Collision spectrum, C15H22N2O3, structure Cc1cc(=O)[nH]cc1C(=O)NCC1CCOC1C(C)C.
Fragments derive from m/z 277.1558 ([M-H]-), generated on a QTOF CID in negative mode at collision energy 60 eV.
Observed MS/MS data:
> 30 %: [108.046 [C6H6NO-]]
5–30 %: [107.038 [C6H5NO-] 133.041 [C7H5N2O-] 163.051 [C8H7N2O2-]]
≤ 5 %: [93.024 [C5H3NO-] 106.029 [C6H4NO-]]
